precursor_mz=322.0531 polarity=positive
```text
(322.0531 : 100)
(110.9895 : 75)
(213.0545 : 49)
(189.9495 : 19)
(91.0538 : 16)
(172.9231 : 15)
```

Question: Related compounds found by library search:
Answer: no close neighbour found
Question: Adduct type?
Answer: [M+H]+
Question: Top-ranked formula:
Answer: C18H11NO3S
Question: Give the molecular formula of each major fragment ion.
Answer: 110.9895 C5H3OS+
Question: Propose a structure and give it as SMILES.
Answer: c1c(NC(=O)c2cccs2)ccc2c(=O)c3ccccc3oc12
Question: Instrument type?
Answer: Orbitrap ID-X
Question: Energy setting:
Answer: stepped or merged NCE 20/45/60
